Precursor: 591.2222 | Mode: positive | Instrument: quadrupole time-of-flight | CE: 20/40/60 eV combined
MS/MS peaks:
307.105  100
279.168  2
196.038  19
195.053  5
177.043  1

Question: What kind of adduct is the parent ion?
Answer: [2M+Na]+
Question: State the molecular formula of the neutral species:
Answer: C16H16N2O3
Question: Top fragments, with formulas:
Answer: 307.105 C16H16N2NaO3+, 195.053 C10H8N2NaO+
Question: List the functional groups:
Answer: carboxylic acid; amide; benzene ring; pyridine
Question: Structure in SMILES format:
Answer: O=C(NC1(C(=O)O)CCCC1)c1cccc2cccnc12
